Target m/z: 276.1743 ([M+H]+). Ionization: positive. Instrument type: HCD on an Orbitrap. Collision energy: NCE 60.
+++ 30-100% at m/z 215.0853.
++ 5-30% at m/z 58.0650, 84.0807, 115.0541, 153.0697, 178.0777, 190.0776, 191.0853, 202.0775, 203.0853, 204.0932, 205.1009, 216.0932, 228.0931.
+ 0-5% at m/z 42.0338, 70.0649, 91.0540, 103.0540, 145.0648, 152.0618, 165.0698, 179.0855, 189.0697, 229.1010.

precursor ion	C20H22N+
formula	C20H21N
smiles	CN(C)CCC=C1c2ccccc2C=Cc2ccccc21
name	cyclobenzaprine
